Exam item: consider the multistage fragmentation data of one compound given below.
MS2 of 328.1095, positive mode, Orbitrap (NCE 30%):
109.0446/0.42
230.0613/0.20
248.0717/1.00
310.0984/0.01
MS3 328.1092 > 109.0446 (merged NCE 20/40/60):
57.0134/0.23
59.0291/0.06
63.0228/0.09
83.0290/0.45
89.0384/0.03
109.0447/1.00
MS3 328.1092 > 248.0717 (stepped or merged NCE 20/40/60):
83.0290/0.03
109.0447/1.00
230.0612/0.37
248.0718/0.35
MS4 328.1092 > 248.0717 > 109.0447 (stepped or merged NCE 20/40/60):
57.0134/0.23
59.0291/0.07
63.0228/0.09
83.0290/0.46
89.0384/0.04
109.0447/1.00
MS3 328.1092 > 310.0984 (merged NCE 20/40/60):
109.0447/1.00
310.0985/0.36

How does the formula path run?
C17H15FN3O3+ -(C10H9N3O3)-> C7H6F+
C17H15FN3O3+ -(H2O)-> C17H13FN3O2+
- Precursor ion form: [M+H]+
- Formula: C17H14FN3O3
- Suggested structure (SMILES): c1(NC(=O)c2cccn(Cc3ccccc3F)c2=O)cc(C)on1
